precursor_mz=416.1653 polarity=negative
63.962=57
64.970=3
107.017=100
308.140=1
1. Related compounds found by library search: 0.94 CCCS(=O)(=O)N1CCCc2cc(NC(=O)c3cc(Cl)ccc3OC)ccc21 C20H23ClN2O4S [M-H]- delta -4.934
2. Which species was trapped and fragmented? [M-H]-
3. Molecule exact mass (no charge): 417.1722
4. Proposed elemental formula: C21H27N3O4S
5. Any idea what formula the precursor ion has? C21H26N3O4S-
6. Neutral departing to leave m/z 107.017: C18H19N3O2
7. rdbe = 10
8. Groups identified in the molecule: aniline nitrogen; sulfonamide; urea; benzene ring
9. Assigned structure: CCCS(=O)(=O)N1CCCc2cc(NC(=O)Nc3ccccc3OCC)ccc21
10. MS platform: Orbitrap ID-X
11. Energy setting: NCE 15/20/60 merged
